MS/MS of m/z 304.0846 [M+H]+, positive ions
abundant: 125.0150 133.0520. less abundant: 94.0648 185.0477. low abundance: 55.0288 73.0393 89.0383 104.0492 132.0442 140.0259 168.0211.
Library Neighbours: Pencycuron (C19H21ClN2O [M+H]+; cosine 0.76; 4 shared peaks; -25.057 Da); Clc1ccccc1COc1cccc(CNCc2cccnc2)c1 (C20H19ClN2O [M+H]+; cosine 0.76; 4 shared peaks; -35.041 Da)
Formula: C15H14ClN3O2
Fragments: 185.0477 C8H10ClN2O+; 125.0150 C7H6Cl+; 94.0648 C6H8N+
Smiles: O=C(Cc1ccccc1Cl)NNC(=O)Nc1ccccc1
Instrument: Orbitrap ID-X
Collision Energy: 60% (normalized)
